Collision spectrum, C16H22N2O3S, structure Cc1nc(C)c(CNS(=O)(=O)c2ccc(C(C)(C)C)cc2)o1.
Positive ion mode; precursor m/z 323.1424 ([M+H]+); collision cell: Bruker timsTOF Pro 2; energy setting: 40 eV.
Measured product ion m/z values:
      Mass  intensity        ion
    83.061         33    C4H7N2+
    84.068         13    C4H8N2+
    98.060         23    C5H8NO+
   105.070         15
   110.060        100    C6H8NO+
   125.071         16   C6H9N2O+
   133.102         55    C10H13+
   161.108         13
   166.045         15   C9H10OS+
   181.069         15  C10H13OS+
   197.064         17 C10H13O2S+
   323.143         15 C16H23N2O3S+
Ion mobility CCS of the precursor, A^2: 184.1
